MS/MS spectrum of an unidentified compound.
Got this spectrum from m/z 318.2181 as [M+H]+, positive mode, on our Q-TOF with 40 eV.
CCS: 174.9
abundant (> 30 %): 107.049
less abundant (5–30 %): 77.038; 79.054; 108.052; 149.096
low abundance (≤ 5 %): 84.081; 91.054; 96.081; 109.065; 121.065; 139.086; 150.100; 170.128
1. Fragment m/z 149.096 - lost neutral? C8H15N3O
2. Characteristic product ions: 91.054 = benzyl/tropylium, 77.038 = phenyl
3. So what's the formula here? C18H27N3O2
4. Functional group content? tertiary amine; urea; benzene ring; piperidine
5. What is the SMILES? CC(C)Oc1ccccc1CN1CCCC(N2CCNC2=O)C1
